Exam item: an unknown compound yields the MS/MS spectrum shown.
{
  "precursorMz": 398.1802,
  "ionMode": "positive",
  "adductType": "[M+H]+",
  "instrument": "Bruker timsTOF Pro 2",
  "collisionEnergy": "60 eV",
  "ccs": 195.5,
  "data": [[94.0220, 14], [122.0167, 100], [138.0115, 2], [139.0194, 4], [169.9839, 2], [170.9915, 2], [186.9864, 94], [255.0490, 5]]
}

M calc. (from [M+H]+): 398.1802 - 1.0073 = 397.1729 Da
Formula: C20H28FNO4S, +1.6 ppm, RDBE 7 (one of 87 candidates at 10 ppm).
Which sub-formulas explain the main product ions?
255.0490 C12H12FO3S+, loss of C8H17NO
186.9864 C7H4FO3S+, loss of C13H25NO
122.0167 C7H3FO+, loss of C13H26NO3S
94.0220 C6H3F+, loss of C14H26NO4S
Answer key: 1-[5-(cyclopentanesulfonyl)-2-fluorobenzoyl]-3-(ethoxymethyl)piperidine (C20H28FNO4S); SMILES CCOCC1CCCN(C(=O)c2cc(S(=O)(=O)C3CCCC3)ccc2F)C1
